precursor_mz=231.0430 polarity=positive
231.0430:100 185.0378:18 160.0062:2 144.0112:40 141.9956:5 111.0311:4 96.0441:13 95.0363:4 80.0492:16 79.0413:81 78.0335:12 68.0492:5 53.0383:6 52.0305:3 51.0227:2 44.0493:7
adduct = [M+H]+
candidate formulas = C8H10N2O4S (-1.8 ppm), C9H3FN6O (+2.1 ppm), C8H16ClFS2 (-3.8 ppm), C16H6O2 (-4.6 ppm), C10H11ClO4 (+4.9 ppm); 14 CHNOPSFCl formulas within 5 ppm
formula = C8H10N2O4S
fragments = 185.0378 C7H9N2O2S+, 144.0112 C5H6NO2S+, 80.0492 C5H6N+, 79.0413 C5H5N+, 78.0335 C5H4N+
groups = carboxylic acid, sulfonamide, pyridine
smiles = CN(CC(=O)O)S(=O)(=O)c1cccnc1
instrument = Orbitrap ID-X
collision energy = NCE 20/30/45/60 merged
